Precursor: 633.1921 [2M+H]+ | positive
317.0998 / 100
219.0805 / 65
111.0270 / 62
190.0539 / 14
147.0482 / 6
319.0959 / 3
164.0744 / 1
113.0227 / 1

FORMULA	C13H20N2O3S2
PRECURSOR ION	C26H41N4O6S4+
FRAGMENTS	190.0539 C7H12NO3S+; 147.0482 C6H11O2S+; 111.0270 C6H7S+
RDBE	5
SMILES	Cc1ccsc1CNC(=O)NCC1CCS(=O)(=O)CC1
NAME	1-[(1,1-dioxo-1lambda6-thian-4-yl)methyl]-3-[(3-methylthiophen-2-yl)methyl]urea
INSTRUMENT	Bruker timsTOF Pro 2
COLLISION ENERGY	stepped 20/40/60 eV
CCS	237.8
